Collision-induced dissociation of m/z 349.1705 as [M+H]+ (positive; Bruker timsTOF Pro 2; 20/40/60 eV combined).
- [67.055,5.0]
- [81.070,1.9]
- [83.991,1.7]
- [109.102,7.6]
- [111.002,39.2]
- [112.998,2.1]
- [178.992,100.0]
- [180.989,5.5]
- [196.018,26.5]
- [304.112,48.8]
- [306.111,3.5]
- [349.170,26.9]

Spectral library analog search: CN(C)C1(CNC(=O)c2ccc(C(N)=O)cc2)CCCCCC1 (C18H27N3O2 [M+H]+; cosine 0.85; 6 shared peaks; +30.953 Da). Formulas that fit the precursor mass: C12H19F3N8O (-0.5 ppm), C11H23F3N4O5 (+3.4 ppm), C17H24N4O2S (+3.5 ppm), C9H20F4N8O2 (-3.8 ppm), C21H26ClFO (-6.9 ppm); 53 CHNOPSFCl formulas within 10 ppm. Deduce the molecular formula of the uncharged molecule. C17H24N4O2S. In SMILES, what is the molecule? CN(C)C1(CNC(=O)c2cnc3sccn3c2=O)CCCCCC1.
